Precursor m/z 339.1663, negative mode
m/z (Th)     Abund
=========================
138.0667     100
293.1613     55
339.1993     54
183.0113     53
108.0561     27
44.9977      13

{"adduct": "[M+HCOO]-", "neutral_mass": "294.1692", "formula": "C14H22N4O3", "fragments": "293.1613 C14H21N4O3-, 138.0667 C6H8N3O-, 108.0561 C5H6N3-", "smiles": "C(OC)c1cc(NC(=O)NC2CCOC(C)(C)C2)ncn1", "instrument": "Orbitrap ID-X", "collision_energy": "stepped or merged NCE 20/60"}
